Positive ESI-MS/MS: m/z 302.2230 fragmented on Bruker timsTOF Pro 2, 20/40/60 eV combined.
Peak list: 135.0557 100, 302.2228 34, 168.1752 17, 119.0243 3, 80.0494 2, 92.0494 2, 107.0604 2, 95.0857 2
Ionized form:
[M+H]+
Determine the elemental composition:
C18H27N3O
Assign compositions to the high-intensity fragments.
168.1752 C11H22N+, 135.0557 C7H7N2O+, 119.0243 C6H3N2O+
What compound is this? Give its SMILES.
Cc1ccc(NC(=O)N2CCC(C)C3(CCCCC3)C2)cn1
What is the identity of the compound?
5-methyl-N-(6-methylpyridin-3-yl)-2-azaspiro[5.5]undecane-2-carboxamide
